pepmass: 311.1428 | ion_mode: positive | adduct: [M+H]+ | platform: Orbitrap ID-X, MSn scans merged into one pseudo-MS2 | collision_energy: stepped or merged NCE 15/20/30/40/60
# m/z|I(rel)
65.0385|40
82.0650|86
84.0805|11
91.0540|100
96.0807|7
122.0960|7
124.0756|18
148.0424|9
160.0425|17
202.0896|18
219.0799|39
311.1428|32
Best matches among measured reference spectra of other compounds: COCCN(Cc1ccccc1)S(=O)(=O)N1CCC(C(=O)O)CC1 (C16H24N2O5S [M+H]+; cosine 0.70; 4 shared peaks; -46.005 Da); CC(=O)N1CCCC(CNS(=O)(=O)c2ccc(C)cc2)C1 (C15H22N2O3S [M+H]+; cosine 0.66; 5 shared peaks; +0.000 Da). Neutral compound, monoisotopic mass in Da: 310.1351. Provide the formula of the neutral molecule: C15H22N2O3S. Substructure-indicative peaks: 91.0540 = benzyl/tropylium, 84.0805 = tetrahydropyridinium (piperidine type). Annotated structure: CN(Cc1ccccc1)C(=O)C1CCN(S(C)(=O)=O)CC1. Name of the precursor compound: N-benzyl-N-methyl-1-(methylsulfonyl)-4-piperidinecarboxamide.
